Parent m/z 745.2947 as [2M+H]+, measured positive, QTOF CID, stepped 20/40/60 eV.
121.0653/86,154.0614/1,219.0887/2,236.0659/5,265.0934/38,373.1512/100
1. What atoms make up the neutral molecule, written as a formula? C18H20N4O5
2. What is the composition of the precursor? C36H41N8O10+
3. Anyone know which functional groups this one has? carboxylic acid, amide, lactam, methoxy, benzene ring, pyrazole
4. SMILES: COc1ccc(CN2CC(C(=O)Nc3ccn(CC(=O)O)n3)CC2=O)cc1
5. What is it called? 2-(3-{1-[(4-methoxyphenyl)methyl]-5-oxopyrrolidine-3-amido}-1H-pyrazol-1-yl)acetic acid
